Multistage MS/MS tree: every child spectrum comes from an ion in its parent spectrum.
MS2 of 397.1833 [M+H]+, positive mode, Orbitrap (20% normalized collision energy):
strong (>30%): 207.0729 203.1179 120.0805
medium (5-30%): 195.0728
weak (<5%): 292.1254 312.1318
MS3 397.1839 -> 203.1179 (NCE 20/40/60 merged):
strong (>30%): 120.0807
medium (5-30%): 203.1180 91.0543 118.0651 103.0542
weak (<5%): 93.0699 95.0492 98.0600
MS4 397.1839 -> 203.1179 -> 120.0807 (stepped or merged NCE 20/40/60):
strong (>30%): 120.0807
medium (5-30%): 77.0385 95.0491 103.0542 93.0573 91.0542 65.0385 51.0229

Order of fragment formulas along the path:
C22H23F2N4O+ -(C10H8F2N2)-> C12H15N2O+ -(C4H5NO)-> C8H10N+
What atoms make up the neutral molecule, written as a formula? C22H22F2N4O
Annotation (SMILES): Cn1cc(CNc2cccc(CN3CCCC3=O)c2)c(-c2cc(F)ccc2F)n1
